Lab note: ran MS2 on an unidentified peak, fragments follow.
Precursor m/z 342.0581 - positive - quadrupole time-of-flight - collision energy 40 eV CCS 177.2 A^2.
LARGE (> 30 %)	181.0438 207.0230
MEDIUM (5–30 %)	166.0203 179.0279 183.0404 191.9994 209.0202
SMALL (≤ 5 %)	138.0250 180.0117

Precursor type [M+H]+; M(neutral) = 342.0581 - 1.0073 = 341.0508 Da.
Taking C13H15N3O4S2 from the 102 candidates at 10 ppm (+1.2 ppm error, RDBE 8).
Explaining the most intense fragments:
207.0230 C9H7N2O2S+, loss of C4H9NO2S
191.9994 C8H4N2O2S+, loss of C5H12NO2S
181.0438 C8H9N2OS+, loss of C5H7NO3S
179.0279 C8H7N2OS+, loss of C5H9NO3S
166.0203 C7H6N2OS+, loss of C6H10NO3S
Suggested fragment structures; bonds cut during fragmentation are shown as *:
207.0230 *C(=O)Nc1nc2ccc(OC)cc2s1
191.9994 *Oc1ccc2nc(NC(*)=O)sc2c1
181.0438 *Nc1nc2ccc(OC)cc2s1
179.0279 *Nc1nc2ccc(OC)cc2s1
Verdict: 1-(1,1-dioxo-1lambda6-thiolan-3-yl)-3-(6-methoxy-1,3-benzothiazol-2-yl)urea, formula C13H15N3O4S2, SMILES COc1ccc2nc(NC(=O)NC3CCS(=O)(=O)C3)sc2c1.
